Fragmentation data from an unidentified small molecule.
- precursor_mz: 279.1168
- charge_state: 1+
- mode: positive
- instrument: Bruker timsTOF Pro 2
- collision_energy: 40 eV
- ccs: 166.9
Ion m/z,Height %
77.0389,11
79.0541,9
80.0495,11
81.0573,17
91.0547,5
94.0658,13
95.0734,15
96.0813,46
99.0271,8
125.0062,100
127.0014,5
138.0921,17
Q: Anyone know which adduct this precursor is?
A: [M+H]+
Q: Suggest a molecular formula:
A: C14H18N2O2S
Q: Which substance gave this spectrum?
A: N-[1-(3,5-dimethyl-1,2-oxazol-4-yl)propyl]-5-methylthiophene-2-carboxamide
Q: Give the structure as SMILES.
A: s1c(C)ccc1C(=O)NC(CC)c1c(C)noc1C
